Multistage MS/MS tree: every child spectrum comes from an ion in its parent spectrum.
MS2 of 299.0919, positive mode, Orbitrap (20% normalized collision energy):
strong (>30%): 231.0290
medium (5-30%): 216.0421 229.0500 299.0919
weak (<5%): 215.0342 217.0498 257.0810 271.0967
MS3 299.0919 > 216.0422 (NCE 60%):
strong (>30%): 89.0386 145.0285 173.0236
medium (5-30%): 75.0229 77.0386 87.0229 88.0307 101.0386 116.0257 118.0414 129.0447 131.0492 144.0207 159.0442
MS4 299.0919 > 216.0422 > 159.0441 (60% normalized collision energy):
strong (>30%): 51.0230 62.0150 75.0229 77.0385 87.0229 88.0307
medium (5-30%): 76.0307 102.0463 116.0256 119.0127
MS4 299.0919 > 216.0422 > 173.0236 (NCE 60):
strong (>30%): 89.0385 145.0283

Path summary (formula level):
C17H15O5+ -(C5H7O)-> C12H8O4+ -(C2HO2)-> C10H7O2+
C17H15O5+ -(C5H7O)-> C12H8O4+ -(C2H3O)-> C10H5O3+
{"adduct": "[M+H-H2O]+", "formula": "C17H16O6", "class": "Phenylpropanoids and polyketides > Coumarins and derivatives > Furanocoumarins", "np_class": "Shikimates and Phenylpropanoids > Coumarins", "smiles": "c1(=O)ccc2c(OCC(O)C(=C)C)c3ccoc3c(OC)c2o1", "name": "Apaensin"}
